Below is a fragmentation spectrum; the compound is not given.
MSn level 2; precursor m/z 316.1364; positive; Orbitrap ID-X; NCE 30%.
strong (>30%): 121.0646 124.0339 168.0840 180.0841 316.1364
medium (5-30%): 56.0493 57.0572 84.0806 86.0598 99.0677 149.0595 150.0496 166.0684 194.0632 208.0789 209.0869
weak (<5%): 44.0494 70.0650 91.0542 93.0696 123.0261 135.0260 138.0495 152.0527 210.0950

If [M+H]+ is correct, the neutral compound is 316.1364 - 1.0073 = 315.1291 Da.
Of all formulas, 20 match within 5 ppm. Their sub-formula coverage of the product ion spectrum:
C10H17N7O5 0.0 ppm, 86%
C18H21NO2S -0.6 ppm, 100%
C8H19F2N7O2S +0.7 ppm, 84%
C15H22FNO3S -4.2 ppm, 100%
C11H18FN7OS +4.3 ppm, 95%
Parsimony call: C18H21NO2S (-0.6 ppm, RDBE 9) beats C15H22FNO3S, which covers the fragments equally but needs more heteroatom kinds.
Consistent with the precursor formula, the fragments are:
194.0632 C10H12NOS+, loss of C8H10O
180.0841 C10H14NS+, loss of C8H8O2
168.0840 C9H14NS+, loss of C9H8O2
124.0339 C7H8S+, loss of C11H14NO2
121.0646 C8H9O+, loss of C10H13NOS
Compound: C1CN(C(=O)COc2ccccc2C)CCC1c1ccsc1; Formula: C18H21NO2S
